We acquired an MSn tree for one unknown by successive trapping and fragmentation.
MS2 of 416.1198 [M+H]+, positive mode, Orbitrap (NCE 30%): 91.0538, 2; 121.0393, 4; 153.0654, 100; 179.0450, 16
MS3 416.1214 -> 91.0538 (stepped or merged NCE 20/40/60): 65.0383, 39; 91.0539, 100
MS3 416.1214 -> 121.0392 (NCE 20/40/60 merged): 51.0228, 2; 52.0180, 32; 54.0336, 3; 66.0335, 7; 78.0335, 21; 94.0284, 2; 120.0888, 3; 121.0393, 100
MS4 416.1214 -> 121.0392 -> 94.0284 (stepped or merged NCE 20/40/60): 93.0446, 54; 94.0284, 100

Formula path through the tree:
C21H17F3N3O3+ -(C15H12F3NO2)-> C6H5N2O+ -(CHN)-> C5H4NO+
- Neutral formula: C21H16F3N3O3
- Inferred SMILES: COc1ccncc1C(=O)NC(=O)Nc1ccc(-c2ccccc2)c(C(F)(F)F)c1
- Name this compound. S1P1 Agonist III
